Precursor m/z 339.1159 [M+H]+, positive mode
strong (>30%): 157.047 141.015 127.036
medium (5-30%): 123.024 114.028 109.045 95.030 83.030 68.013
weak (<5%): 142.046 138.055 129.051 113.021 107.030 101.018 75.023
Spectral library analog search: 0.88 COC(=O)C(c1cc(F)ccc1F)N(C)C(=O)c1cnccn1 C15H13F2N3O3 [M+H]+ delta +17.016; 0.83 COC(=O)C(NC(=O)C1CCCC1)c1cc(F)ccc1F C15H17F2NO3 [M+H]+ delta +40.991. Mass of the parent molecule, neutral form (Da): 338.1078. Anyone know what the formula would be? C16H16F2N2O4. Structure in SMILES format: COC(=O)C(NC(=O)c1cc(C(C)C)no1)c1ccc(F)cc1F. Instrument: Bruker timsTOF Pro 2. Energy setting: 60 eV. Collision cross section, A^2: 177.4.
